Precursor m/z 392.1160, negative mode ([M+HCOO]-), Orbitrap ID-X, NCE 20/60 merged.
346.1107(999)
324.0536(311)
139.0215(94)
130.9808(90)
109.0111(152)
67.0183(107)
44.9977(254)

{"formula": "C18H21NO4S", "fragments": "346.1107 C18H20NO4S-; 139.0215 C7H7OS-; 109.0111 C6H5S-", "smiles": "c1(OC)ccc(C(CCO)NC(=O)c2cc3c(s2)CCOC3)cc1"}
